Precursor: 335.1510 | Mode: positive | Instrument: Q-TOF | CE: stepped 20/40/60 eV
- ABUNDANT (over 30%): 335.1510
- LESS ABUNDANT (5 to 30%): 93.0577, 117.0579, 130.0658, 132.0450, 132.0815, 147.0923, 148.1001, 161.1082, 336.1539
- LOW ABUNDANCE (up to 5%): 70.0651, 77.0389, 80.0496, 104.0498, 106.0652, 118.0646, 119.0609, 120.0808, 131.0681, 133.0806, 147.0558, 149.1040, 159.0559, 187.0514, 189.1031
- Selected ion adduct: [M+H]+
- Exact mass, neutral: 334.1430
- What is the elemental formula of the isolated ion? C19H19N4O2+
- Assign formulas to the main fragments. 161.1082 C10H13N2+; 148.1001 C9H12N2+; 147.0923 C9H11N2+; 132.0815 C9H10N+; 132.0450 C8H6NO+; 130.0658 C9H8N+; 117.0579 C8H7N+; 93.0577 C6H7N+
- Fragment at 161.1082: C10H13N2+
- What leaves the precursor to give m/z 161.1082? C9H6N2O2
- Composition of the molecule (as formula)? C19H18N4O2
- RDBE: 13
- Anyone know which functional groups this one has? amide, benzene ring, pyridine, pyrrolidine
- Inferred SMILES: n1ccc(C2CCCN2C(=O)Cn2ncc(=O)c3ccccc32)cc1
